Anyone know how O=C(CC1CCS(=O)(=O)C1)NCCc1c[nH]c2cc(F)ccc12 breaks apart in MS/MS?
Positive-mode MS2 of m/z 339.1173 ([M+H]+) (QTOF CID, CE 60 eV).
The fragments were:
                      m/z    relative abundance (%)
---------------------------------------------------
                   84.045                         3
                  109.045                        12
                  115.055                        45
                  116.050                         2
                  133.033                         6
                  133.045                         8
                  135.048                         8
                  135.061                        25
                  142.066                        22
                  145.045                        16
                  146.041                         7
                  160.057                         7
                  161.065                        44
                  162.072                       100
